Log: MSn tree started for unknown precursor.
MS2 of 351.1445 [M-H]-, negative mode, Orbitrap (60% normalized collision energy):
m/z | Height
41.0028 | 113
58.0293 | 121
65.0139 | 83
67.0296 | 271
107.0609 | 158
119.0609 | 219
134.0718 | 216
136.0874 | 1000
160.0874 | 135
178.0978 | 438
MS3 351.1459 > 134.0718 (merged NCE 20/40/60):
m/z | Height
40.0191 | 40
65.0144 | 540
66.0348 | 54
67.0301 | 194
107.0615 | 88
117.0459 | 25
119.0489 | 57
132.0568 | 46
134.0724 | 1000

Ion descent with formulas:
C19H19N4O3- -(C12H11NO3)-> C7H8N3-
formula: C19H20N4O3
smiles: CC1Cn2nc(C(=O)O)cc2CN1C(=O)CCc1c[nH]c2ccccc12
